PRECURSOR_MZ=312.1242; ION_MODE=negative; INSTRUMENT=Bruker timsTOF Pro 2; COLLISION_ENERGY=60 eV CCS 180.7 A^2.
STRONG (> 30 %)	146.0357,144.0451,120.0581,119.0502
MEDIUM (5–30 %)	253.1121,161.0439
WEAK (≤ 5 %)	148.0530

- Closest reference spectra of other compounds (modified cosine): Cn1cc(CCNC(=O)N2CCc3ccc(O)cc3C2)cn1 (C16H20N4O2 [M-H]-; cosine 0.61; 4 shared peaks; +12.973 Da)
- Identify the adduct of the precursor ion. [M-H]-
- Formulas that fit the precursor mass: C18H19NO4 (+0.2 ppm), C16H24FNS2 (-6.2 ppm), C11H24NO7P (+7.8 ppm), C10H24ClN5O2S (-7.8 ppm); 37 CHNOPSFCl formulas within 10 ppm
- So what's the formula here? C18H19NO4
- Annotate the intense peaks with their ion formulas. 253.1121 C16H15NO2-, 146.0357 C9H6O2-, 144.0451 C9H6NO-, 120.0581 C8H8O-, 119.0502 C8H7O-
- What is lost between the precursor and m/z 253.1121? C2H3O2
- Hydrogen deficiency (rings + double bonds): 10
- Compound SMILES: COc1ccc(C)cc1CC(=O)NCc1ccc(C(=O)O)cc1
